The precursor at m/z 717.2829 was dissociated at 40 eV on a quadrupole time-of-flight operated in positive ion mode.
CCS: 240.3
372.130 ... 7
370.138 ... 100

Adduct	[2M+Na]+
Formula	C18H22FN3OS
